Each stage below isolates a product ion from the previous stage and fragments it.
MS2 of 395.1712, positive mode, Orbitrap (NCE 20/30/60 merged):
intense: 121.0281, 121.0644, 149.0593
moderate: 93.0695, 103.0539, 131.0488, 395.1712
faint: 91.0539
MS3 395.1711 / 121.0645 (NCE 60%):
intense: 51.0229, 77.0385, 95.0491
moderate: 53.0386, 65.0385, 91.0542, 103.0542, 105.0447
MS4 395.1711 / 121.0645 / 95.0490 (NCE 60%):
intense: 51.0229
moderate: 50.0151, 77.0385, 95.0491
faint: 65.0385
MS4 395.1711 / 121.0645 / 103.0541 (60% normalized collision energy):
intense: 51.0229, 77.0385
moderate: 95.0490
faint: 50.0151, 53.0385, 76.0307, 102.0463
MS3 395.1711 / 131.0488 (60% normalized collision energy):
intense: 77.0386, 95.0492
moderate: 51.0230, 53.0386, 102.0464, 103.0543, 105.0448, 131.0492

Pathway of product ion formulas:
C21H23N4O4+, minus C13H14N4O3 gives C8H9O+, minus C2H2 gives C6H7O+
C21H23N4O4+, minus C13H14N4O3 gives C8H9O+, minus H2O gives C8H7+
C21H23N4O4+, minus C12H16N4O3 gives C9H7O+
Which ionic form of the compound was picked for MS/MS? [M+H]+. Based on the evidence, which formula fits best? C21H22N4O4. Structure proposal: CCOc1ccccc1C(=O)N1CCC(n2c(=O)[nH]c3ncccc3c2=O)CC1.
